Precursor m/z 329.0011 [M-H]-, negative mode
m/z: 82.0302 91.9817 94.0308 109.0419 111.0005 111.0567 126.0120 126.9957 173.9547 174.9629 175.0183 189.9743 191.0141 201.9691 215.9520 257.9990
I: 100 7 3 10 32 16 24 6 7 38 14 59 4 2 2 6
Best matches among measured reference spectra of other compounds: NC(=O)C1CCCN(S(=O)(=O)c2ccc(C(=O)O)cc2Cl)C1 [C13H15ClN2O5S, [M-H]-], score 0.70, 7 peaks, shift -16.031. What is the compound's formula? C12H11ClN2O5S. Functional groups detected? carboxylic acid, sulfonamide, benzene ring, aryl chloride. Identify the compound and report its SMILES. Cc1cc(CNS(=O)(=O)c2cc(Cl)cc(C(=O)O)c2)no1. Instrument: Bruker timsTOF Pro 2. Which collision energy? 40 eV. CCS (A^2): 163.9.
